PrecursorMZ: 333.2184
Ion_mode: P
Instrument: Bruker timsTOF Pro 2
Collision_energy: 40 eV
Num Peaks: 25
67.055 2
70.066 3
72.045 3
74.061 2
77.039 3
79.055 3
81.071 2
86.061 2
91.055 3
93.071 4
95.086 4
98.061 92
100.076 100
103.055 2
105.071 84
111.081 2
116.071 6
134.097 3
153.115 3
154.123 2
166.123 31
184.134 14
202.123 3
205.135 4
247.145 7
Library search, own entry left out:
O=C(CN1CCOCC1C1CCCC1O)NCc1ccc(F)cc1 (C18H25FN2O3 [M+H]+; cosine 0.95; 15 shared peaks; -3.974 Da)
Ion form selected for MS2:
[M+H]+
Molecule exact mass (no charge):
332.2100
Suggest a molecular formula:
C19H28N2O3
Formula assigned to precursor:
C19H29N2O3+
Neutral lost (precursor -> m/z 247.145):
C5H10O
Indicative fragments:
100.076 = methylene-morpholinium, 77.039 = phenyl
Substructures:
amide; alcohol; tertiary amine; benzene ring; morpholine
Identity:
2-[3-(2-hydroxycyclopentyl)morpholin-4-yl]-N-[(3-methylphenyl)methyl]acetamide
Candidate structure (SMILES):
Cc1cccc(CNC(=O)CN2CCOCC2C2CCCC2O)c1
